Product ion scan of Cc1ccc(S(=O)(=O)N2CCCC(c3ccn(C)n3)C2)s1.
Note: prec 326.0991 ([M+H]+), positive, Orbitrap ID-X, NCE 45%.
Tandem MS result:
228.081 [784](C9H14N3O2S+)  164.118 [453](C9H14N3+)  160.973 [454](C5H5O2S2+)  149.107 [222](C9H13N2+)  135.092 [623](C8H11N2+)  113.006 [104]  109.076 [337](C6H9N2+)  97.076 [80](C5H9N2+)  97.010 [163](C5H5S+)  96.068 [92](C5H8N2+)  95.060 [1000](C5H7N2+)  57.057 [141](C3H7N+)
